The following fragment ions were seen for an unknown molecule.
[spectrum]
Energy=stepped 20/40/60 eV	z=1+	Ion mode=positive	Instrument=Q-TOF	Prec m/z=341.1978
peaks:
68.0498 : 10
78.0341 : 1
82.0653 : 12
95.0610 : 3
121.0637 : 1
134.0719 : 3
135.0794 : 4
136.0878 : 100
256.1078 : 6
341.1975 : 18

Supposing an [M+H]+ ion, M works out to 341.1978 - 1.0073 = 340.1905 Da.
Accurate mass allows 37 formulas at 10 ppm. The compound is C19H24N4O2 (+1.8 ppm, 10 rings plus double bonds).
Diagnostic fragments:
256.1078 C14H14N3O2+, loss of C5H11N
136.0878 C7H10N3+, loss of C12H15NO2
82.0653 C5H8N+, loss of C14H17N3O2
68.0498 C4H6N+, loss of C15H19N3O2
Likely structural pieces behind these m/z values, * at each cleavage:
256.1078 *C(=O)c1ccccc1OCc1nnc(C2CC2)n1C
136.0878 *Cc1nnc(C2CC2)n1C
82.0653 *NC1CCCC1
Solution: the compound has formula C19H24N4O2 and SMILES Cn1c(COc2ccccc2C(=O)NC2CCCC2)nnc1C1CC1.
